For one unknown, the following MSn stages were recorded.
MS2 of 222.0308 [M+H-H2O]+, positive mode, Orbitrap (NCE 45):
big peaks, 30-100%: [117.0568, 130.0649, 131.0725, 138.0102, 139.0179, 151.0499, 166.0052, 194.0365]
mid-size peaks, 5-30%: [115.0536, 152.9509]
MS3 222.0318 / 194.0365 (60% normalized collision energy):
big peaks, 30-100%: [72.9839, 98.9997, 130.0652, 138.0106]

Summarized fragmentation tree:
C11H9ClNO2+, minus CO gives C10H9ClNO+
Question: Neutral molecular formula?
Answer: C11H10ClNO3
Question: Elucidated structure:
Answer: O=C(O)c1cc(N2CCCC2=O)ccc1Cl
Question: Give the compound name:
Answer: 2-CHLORO-5-(2-OXOPYRROLIDIN-1-YL)BENZOIC ACID
